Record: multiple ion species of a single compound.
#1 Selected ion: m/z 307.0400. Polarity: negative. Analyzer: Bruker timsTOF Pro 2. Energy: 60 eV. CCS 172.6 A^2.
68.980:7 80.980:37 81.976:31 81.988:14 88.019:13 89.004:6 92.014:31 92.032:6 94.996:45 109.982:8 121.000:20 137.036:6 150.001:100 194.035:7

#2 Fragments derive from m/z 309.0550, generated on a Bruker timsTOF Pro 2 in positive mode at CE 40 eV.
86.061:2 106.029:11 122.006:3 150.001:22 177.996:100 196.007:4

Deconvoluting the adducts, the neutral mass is 308.0473 from 307.0400 as [M-H]-; 308.0477 from 309.0550 as [M+H]+.
- Top-ranked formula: C13H12N2O5S
- Propose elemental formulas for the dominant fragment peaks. from the [M-H]- precursor, 150.001 C7H4NOS-, 121.000 C6H3NS-, 92.014 C5H2NO-, 81.976 C3NS-, 68.980 C3HS-
- Annotated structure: c1(C(=O)N2CCOC(C(=O)O)C2)csc(-c2ccoc2)n1
